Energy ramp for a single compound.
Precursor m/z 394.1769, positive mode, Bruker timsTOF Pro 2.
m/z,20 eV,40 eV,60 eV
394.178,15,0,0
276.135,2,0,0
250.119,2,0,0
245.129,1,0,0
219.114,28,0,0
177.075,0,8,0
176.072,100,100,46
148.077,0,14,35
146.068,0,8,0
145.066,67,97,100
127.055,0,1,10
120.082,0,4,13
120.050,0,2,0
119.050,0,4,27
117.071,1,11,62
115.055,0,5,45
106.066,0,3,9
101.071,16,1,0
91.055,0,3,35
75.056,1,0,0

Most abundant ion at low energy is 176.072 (C10H10NO2+); at high energy it is 145.066 (C10H9O+).
ADDUCT: [M+H]+
FORMULA: C22H23N3O4
SMILES: CC(NC(=O)N(C)C(C)c1cc2ccccc2o1)c1ccc2c(c1)NC(=O)CO2
NAME: 3-[1-(1-benzofuran-2-yl)ethyl]-3-methyl-1-[1-(3-oxo-3,4-dihydro-2H-1,4-benzoxazin-6-yl)ethyl]urea
